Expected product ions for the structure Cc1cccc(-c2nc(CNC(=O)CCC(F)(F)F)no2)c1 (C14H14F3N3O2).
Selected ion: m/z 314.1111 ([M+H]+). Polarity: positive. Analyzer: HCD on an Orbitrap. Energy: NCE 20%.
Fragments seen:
DOMINANT (30-100%): [119.049; 190.097]
INTERMEDIATE (5-30%): [296.101; 314.111]
MINOR (0-5%): [178.059; 191.082]
